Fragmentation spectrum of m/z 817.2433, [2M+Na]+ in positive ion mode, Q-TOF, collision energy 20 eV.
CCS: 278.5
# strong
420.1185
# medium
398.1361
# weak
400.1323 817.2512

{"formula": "C20H19N3O6", "precursor_ion": "C40H38N6NaO12+"}
